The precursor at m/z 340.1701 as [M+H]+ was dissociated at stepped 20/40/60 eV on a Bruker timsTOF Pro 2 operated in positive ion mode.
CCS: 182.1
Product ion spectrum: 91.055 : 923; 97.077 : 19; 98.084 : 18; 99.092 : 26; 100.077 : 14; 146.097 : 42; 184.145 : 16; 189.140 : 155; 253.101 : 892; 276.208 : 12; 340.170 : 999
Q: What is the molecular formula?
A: C16H25N3O3S
Q: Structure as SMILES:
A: CN(C)C(=O)CCN1CCN(S(=O)(=O)Cc2ccccc2)CC1
Q: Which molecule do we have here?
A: N,N-dimethyl-3-(4-phenylmethanesulfonylpiperazin-1-yl)propanamide
